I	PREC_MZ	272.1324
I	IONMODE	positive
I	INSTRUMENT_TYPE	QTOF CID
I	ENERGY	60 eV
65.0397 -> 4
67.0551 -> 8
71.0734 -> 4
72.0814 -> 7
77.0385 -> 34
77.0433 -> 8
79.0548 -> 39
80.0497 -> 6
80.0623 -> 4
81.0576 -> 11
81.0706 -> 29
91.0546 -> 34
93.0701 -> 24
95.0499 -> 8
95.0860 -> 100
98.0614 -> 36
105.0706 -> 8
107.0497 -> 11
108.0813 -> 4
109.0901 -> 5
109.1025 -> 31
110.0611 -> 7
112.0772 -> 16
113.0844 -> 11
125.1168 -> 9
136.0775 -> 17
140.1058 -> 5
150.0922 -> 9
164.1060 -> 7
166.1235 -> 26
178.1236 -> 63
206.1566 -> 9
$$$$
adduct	[M+H]+
neutral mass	271.1242
precursor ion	C13H22NO3S+
formula	C13H21NO3S
smiles	C1(N(C)C(=O)CC2CC3CCC2C3)CS(=O)(=O)C1
name	2-{bicyclo[2.2.1]heptan-2-yl}-N-(1,1-dioxo-1lambda6-thietan-3-yl)-N-methylacetamide
